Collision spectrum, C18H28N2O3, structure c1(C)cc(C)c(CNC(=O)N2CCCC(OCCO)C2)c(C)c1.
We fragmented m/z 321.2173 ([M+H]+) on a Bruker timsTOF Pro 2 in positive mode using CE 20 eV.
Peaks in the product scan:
mz, Abundance, Annotation
84.0811, 129, C5H10N+
110.0608, 64, C6H8NO+
128.0715, 122, C6H10NO2+
133.1021, 736, C10H13+
146.1184, 210, C7H16NO2+
172.0976, 999, C8H14NO3+
189.1240, 37, C8H17N2O3+
201.1237, 140, C9H17N2O3+
321.2169, 102, C18H29N2O3+
